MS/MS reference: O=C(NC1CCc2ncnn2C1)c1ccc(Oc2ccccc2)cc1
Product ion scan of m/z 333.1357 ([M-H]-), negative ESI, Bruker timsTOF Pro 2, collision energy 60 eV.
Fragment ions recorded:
peak_mz	Intensity
93.0353	100
82.0415	12
120.0569	9
81.0332	4
169.0671	3
CCS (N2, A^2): 189.6
